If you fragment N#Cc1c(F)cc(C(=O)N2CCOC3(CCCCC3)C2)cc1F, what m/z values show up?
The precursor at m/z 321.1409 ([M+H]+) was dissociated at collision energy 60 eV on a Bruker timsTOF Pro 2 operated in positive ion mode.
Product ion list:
Strong (30-100%): m/z 138.0158 [C7H2F2N+], 166.0157 [C10H2N2O+]
Medium (5-30%): m/z 88.0188, 93.0706, 95.0863 [C7H11+], 156.0262 [C7H4F2NO+]
Weak (0-5%): m/z 77.0393, 91.0550
CCS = 176.7
